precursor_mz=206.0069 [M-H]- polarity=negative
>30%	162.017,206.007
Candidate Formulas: C13H5NS (-0.5 ppm), C7H4F3NO3 (-0.7 ppm), C5H9N3O2S2 (+2.7 ppm); 4 CHNOPSFCl formulas within 5 ppm
Formula: C7H4F3NO3
Smiles: C(=O)(O)c1ccc(C(F)(F)F)[nH]c1=O
Instrument: Orbitrap ID-X
Collision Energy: NCE 20
